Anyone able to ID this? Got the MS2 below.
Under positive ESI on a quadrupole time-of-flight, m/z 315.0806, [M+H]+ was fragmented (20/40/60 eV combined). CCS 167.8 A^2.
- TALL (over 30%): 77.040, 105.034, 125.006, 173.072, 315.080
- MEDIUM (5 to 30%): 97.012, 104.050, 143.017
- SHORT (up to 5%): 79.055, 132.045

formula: C16H14N2O3S
smiles: CC(c1noc(-c2ccccc2)n1)S(=O)(=O)c1ccccc1
name: 3-[1-(benzenesulfonyl)ethyl]-5-phenyl-1,2,4-oxadiazole
